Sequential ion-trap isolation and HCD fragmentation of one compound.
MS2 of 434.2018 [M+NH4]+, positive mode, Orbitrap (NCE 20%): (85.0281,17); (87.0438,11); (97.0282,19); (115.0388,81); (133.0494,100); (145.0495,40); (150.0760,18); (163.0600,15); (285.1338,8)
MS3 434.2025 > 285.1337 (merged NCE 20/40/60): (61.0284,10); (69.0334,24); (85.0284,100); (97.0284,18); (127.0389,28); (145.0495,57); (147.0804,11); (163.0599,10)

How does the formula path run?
C19H32NO10+ -(C5H11NO4)-> C14H21O6+
FORMULA	C19H28O10
CLASS	Organooxygen compounds / Carbohydrates and carbohydrate conjugates
NP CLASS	Shikimates and Phenylpropanoids; Phenylethanoids (C6-C2); Phenylethanoids
NAME	Icariside D1
SMILES	OCC1(O)COC(OCC2OC(OCCc3ccccc3)C(O)C(O)C2O)C1O
REPORTED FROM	Atractylodes lancea, Atractylodes japonica, Helichrysum arenarium
